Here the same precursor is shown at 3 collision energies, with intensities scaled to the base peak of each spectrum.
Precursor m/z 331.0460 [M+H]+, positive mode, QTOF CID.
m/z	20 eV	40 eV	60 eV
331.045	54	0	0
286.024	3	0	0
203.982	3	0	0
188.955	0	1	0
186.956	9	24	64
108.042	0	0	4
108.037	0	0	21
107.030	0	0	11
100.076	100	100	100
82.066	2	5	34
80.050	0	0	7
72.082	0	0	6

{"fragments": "186.956 C7H5BrF+, 108.037 C7H5F+, 107.030 C7H4F+, 100.076 C5H10NO+, 82.066 C5H8N+", "formula": "C13H16BrFN2O2", "smiles": "c1cc(F)cc(Br)c1CNC(=O)C1NCCOC1C"}
